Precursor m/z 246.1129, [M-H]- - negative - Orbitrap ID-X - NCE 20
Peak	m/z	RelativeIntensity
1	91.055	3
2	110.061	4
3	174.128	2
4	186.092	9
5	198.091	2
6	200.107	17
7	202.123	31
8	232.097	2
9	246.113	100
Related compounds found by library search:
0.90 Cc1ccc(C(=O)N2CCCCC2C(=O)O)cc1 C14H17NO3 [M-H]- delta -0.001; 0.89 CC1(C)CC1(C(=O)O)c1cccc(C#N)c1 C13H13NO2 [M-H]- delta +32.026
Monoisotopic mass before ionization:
247.1208
Candidate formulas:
C8H18N5O2P (+1.5 ppm), C9H17F4NO2 (+2.6 ppm), C14H17NO3 (-2.7 ppm); 6 CHNOPSFCl formulas within 5 ppm
Neutral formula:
C14H17NO3
Interpreted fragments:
202.123 C13H16NO-, 200.107 C13H14NO-, 186.092 C12H12NO-
Which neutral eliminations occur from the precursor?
CO2 (carbon dioxide) to 202.123, CH2O2 (formic acid (or H2O + CO)) to 200.107
Which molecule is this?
1-(2-METHYLBENZOYL)PIPERIDINE-2-CARBOXYLIC ACID
Molecular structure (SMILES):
O=C(c1ccccc1C)N1CCCCC1C(=O)O
